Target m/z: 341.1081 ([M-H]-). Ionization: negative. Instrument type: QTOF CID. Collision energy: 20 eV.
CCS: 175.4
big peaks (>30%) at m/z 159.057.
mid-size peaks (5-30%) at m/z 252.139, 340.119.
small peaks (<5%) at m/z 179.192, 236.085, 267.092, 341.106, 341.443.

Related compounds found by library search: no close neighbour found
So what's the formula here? C17H18N4O2S
Which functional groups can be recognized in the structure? amide; benzene ring; thiazole
Give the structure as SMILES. CCC(C)(NC(=O)Cn1c(=O)cnc2ccccc21)c1nccs1
